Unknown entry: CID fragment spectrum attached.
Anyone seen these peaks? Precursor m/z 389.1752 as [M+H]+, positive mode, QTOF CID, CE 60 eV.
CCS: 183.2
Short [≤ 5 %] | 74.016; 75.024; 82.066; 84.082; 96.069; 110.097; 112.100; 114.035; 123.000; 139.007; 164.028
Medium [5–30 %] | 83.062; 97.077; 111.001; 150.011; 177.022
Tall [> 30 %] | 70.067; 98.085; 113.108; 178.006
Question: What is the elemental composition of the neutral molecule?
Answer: C20H25ClN4O2
Question: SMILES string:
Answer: Cc1onc(-c2cccc(Cl)c2)c1C(=O)N1CC(CN2CCN(C)CC2)C1
